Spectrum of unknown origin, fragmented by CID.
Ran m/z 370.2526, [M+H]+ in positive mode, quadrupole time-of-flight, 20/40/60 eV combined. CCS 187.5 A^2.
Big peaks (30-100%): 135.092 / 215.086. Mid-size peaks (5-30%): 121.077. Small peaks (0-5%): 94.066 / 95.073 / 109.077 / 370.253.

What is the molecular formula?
C19H35N3O2S
SMILES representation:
Cc1nn(CCS(C)(=O)=O)c(C)c1CN1CCCC(C(C)(C)C)CC1
